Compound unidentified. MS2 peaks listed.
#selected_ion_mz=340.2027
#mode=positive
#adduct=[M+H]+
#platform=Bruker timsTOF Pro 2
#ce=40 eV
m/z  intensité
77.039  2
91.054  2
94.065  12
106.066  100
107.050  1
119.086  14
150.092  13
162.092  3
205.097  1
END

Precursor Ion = C20H26N3O2+
Fragments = 150.092 C9H12NO+, 119.086 C9H11+, 106.066 C7H8N+, 94.065 C6H8N+
Formula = C20H25N3O2
Rdbe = 10
Smiles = CCNC(=O)c1ccc(CNC(=O)NCc2ccc(CC)cc2)cc1
